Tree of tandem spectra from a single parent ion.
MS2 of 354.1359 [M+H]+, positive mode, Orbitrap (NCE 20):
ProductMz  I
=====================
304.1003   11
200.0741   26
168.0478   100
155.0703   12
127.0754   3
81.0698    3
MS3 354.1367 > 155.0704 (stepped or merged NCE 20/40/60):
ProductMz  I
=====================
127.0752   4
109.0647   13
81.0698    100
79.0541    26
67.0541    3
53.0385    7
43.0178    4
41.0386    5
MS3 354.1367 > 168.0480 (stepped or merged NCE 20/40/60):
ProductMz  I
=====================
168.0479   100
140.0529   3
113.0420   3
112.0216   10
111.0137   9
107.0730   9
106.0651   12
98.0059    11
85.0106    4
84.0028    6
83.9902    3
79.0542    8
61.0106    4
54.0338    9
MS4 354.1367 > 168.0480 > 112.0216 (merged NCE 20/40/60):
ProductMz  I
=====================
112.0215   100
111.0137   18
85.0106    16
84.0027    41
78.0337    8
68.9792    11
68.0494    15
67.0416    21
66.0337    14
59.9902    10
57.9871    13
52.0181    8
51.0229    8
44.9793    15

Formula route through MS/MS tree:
C17H24NO5S+ -(C9H13NO2S)-> C8H11O3+
C17H24NO5S+ -(C9H14O4)-> C8H10NOS+ -(C3H4O)-> C5H6NS+
Which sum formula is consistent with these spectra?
C17H23NO5S
How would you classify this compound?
Thiophene carboxylic acids and derivatives
Enter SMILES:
CCCc1cc(C(=O)OC)c(NC(=O)C2CCCCC2C(=O)O)s1
